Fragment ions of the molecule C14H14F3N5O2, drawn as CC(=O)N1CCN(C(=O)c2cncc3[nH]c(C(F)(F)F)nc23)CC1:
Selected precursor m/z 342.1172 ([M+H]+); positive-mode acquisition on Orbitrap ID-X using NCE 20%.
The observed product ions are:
>30%:
300.107 342.117
5-30%:
129.102 232.033
